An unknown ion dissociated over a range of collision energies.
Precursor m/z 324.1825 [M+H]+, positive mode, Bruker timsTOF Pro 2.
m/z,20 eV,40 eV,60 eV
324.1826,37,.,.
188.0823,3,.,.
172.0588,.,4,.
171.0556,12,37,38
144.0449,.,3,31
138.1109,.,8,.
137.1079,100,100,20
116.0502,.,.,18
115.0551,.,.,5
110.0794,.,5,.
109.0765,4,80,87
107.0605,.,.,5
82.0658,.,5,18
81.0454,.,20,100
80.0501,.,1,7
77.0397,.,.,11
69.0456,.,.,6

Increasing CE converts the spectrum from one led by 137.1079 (C8H13N2+) to one led by 81.0454 (C4H5N2+).
Fragments	171.0556 C10H7N2O+, 137.1079 C8H13N2+, 109.0765 C6H9N2+, 81.0454 C4H5N2+, 77.0397 C6H5+
Formula	C18H21N5O
Smiles	CCC(NC(=O)c1c[nH]nc1-c1ccccc1)c1cnn(CC)c1
